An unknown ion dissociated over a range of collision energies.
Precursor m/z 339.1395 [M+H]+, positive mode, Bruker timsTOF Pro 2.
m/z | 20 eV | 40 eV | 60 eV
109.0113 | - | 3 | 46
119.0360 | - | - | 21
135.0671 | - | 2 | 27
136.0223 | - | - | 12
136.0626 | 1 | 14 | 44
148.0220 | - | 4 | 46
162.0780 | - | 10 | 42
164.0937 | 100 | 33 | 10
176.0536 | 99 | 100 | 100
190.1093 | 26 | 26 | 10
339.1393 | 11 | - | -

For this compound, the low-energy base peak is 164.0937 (C7H10N5+) and the high-energy base peak is 176.0536 (C10H10NS+).
{"fragments": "190.1093 C9H12N5+; 176.0536 C10H10NS+; 164.0937 C7H10N5+; 162.0780 C7H8N5+; 148.0220 C8H6NS+; 136.0626 C5H6N5+; 136.0223 C7H6NS+; 135.0671 C6H7N4+", "formula": "C17H18N6S", "smiles": "CCn1cnc2c(NC(C)Cc3nc4ccccc4s3)ncnc21"}
